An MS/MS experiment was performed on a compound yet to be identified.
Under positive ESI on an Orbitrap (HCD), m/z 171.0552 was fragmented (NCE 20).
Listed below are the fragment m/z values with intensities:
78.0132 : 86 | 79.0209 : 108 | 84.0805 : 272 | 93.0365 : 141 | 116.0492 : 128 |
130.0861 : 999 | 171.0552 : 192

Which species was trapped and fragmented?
[M+H-H2O]+
MolecularFormula:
C10H8N2O2
Can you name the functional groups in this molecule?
carboxylic acid, benzene ring, imidazole
Can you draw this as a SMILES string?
O=C(O)c1cn(-c2ccccc2)cn1
